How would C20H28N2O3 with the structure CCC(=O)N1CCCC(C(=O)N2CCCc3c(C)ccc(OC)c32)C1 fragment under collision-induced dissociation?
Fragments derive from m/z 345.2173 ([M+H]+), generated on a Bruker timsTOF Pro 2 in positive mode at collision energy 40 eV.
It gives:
strong [over 30%]: [84.0819 [C5H10N+] / 112.0765 [C6H10NO+]]
medium [5 to 30%]: [140.1079 [C8H14NO+] / 150.0922 [C9H12NO+] / 168.1028 [C9H14NO2+] / 178.1236 [C11H16NO+]]
